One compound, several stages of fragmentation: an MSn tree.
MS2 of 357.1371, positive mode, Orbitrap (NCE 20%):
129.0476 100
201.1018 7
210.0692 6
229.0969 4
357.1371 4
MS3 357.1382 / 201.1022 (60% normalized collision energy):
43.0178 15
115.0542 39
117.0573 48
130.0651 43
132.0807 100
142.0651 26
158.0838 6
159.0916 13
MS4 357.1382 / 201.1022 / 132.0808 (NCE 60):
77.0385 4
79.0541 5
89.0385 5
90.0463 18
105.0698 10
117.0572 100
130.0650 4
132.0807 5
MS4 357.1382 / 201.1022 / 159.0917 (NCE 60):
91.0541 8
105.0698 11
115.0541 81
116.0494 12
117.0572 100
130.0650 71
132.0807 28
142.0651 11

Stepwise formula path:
C18H21N4O2S+, minus C6H8N2OS gives C12H13N2O+, minus C3H3NO gives C9H10N+
C18H21N4O2S+, minus C6H8N2OS gives C12H13N2O+, minus C2H2O gives C10H11N2+
By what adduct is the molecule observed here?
[M+H]+
Provide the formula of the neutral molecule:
C18H20N4O2S
What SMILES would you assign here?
CC(=O)NC(Cc1c[nH]c2ccccc12)C(=O)Nc1nc(C)c(C)s1
